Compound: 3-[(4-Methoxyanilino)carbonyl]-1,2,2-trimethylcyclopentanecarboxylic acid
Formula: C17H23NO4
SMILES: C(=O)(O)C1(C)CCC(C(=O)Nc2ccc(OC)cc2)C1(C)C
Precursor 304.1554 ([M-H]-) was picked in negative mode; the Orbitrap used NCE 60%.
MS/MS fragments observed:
[97.0651,3]
[106.0293,3]
[107.0370,97]
[122.0603,5]
[134.0240,100]
[137.0963,5]
[245.1409,18]
